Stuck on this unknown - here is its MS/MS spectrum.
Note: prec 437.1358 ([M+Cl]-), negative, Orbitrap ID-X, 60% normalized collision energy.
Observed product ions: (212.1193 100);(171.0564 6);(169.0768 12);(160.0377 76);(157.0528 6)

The [M+Cl]- assignment implies a neutral mass of 437.1358 - 34.9694 = 402.1664 Da.
formula_candidates=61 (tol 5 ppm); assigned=C21H21F3N4O; error=-0.9 ppm; rdbe=12
Fragment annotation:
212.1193 C13H14N3-, loss of C8H7ClF3NO
169.0768 C11H9N2-, loss of C10H12ClF3N2O
160.0377 C7H5F3N-, loss of C14H16ClN3O
Structural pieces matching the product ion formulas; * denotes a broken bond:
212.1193 *CN1CCC(c2nc3ccccc3[nH]2)CC1
160.0377 *Nc1ccccc1C(F)(F)F
Result: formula C21H21F3N4O, SMILES O=C(CN1CCC(c2nc3ccccc3[nH]2)CC1)Nc1ccccc1C(F)(F)F
